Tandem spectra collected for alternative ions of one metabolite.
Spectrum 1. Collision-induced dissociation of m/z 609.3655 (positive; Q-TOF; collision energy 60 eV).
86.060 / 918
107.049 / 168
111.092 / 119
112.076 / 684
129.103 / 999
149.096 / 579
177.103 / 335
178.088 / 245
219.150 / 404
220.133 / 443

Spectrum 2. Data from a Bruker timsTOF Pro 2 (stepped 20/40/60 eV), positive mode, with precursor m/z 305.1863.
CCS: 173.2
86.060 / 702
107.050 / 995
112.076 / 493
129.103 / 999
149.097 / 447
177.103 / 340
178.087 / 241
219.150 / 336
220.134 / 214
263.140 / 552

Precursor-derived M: 304.1791 from 609.3655 as [2M+H]+; 304.1790 from 305.1863 as [M+H]+.
Formula: C17H24N2O3
Fragments: from the [M+H]+ precursor, 263.140 C14H19N2O3+, 129.103 C6H13N2O+, 112.076 C6H10NO+, 107.050 C7H7O+, 86.060 C4H8NO+
Smiles: CC(C)Oc1cccc(CC(=O)N2CCNC(=O)CC2C)c1
